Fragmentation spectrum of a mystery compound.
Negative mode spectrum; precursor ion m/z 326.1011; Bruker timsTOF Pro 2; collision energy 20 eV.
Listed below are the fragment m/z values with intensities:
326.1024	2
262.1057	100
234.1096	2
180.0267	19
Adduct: [M-H]-
Give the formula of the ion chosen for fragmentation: C16H15F3NO3-
Identify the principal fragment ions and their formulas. 180.0267 C9H4F2NO-
Which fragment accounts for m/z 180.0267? C9H4F2NO-
What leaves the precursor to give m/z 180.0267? C7H11FO2
Which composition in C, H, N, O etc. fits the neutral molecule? C16H16F3NO3
Which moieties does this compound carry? carboxylic acid; amide; benzene ring; pyrrolidine; aryl fluoride
Proposed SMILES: O=C(O)C1CC2CCCCC2N1C(=O)c1ccc(F)c(F)c1F
